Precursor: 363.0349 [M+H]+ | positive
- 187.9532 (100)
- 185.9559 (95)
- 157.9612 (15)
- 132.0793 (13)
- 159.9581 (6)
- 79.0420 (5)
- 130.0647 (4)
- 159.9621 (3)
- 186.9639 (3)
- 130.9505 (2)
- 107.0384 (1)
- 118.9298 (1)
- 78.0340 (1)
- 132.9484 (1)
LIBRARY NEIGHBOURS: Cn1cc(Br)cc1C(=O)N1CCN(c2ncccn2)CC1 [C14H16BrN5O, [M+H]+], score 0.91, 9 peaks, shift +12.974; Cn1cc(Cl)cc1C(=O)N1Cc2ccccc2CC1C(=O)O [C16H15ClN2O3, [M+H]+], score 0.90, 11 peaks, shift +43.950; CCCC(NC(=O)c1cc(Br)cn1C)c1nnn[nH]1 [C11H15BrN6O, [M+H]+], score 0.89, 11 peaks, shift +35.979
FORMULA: C16H15BrN2O3
PRECURSOR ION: C16H16BrN2O3+
GROUPS: carboxylic acid, amide, benzene ring, aryl bromide
SMILES: Cn1cc(Br)cc1C(=O)N1Cc2ccccc2CC1C(=O)O
INSTRUMENT: Bruker timsTOF Pro 2
COLLISION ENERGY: 40 eV
CCS: 172.1
